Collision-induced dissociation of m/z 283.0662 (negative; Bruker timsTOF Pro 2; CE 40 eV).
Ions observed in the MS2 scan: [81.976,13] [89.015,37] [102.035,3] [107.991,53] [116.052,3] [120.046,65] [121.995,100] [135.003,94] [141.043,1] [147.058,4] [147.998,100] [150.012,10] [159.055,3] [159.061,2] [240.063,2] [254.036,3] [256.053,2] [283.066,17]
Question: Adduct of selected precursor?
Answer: [M-H]-
Question: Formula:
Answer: C14H12N4OS
Question: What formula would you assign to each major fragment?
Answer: 147.998 C6H2N3S-, 135.003 C6H3N2S-, 120.046 C7H6NO-
Question: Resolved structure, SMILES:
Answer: NC(=O)c1ccc(CNc2ncnc3sccc23)cc1
